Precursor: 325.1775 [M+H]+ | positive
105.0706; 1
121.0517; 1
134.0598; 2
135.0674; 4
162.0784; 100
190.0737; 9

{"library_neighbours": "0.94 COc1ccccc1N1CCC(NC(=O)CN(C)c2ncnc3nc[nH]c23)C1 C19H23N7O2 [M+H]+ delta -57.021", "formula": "C17H20N6O", "fragments": "190.0737 C8H8N5O+, 162.0784 C7H8N5+", "smiles": "n1cnc2nc[nH]c2c1N(C)CC(=O)N(C)CCc1ccccc1", "instrument": "Bruker timsTOF Pro 2", "collision_energy": "40 eV", "ccs": "250.7"}
